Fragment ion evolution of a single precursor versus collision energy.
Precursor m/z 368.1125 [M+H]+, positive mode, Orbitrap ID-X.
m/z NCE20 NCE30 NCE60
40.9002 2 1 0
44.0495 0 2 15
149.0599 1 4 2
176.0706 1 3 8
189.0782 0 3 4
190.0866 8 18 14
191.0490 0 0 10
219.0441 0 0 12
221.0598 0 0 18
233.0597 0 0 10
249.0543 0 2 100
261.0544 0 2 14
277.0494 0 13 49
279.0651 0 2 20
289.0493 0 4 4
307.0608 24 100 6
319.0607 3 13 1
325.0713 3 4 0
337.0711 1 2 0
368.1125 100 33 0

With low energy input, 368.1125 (C20H18NO6+) is the prominent product ion; with high energy input, 249.0543 (C16H9O3+) is.
{"fragments": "319.0607 C19H11O5+, 307.0608 C18H11O5+, 279.0651 C17H11O4+, 277.0494 C17H9O4+, 261.0544 C17H9O3+, 249.0543 C16H9O3+, 233.0597 C16H9O2+, 221.0598 C15H9O2+", "formula": "C20H17NO6", "smiles": "CN1CCc2cc3c(cc2C1C1OC(=O)c2c1ccc1c2OCO1)OCO3", "name": "bicuculline", "main_family": "Papaveraceae"}
